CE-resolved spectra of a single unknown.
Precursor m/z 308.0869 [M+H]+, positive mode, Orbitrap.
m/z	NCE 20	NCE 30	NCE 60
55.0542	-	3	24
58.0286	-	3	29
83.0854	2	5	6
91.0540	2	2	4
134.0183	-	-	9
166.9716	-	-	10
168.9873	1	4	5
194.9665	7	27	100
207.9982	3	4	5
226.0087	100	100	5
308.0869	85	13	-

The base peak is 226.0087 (C10H9ClNOS+) when the collision energy is low and 194.9665 (C9H4ClOS+) when it is high.
Fragment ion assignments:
226.0087 C10H9ClNOS+, 194.9665 C9H4ClOS+, 166.9716 C8H4ClS+, 58.0286 C2H4NO+, 55.0542 C4H7+
Neutral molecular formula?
C16H18ClNOS
Structure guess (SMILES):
CN(C(=O)c1sc2ccccc2c1Cl)C1CCCCC1
